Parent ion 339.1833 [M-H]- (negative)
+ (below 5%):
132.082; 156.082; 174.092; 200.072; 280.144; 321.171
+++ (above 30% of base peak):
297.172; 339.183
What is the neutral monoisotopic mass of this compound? 340.1899. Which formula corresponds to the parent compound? C19H24N4O2. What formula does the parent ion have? C19H23N4O2-. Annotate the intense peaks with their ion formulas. 297.172 C17H21N4O-; 156.082 C11H10N-. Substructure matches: amide, benzene ring, pyrazole. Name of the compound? (3S)-2-acetyl-N-[2-methyl-3-(1H-pyrazol-1-yl)propyl]-1,2,3,4-tetrahydroisoquinoline-3-carboxamide. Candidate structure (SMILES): CC(=O)N1Cc2ccccc2CC1C(=O)NCC(C)Cn1cccn1. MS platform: Bruker timsTOF Pro 2. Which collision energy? 20 eV. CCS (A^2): 192.7.
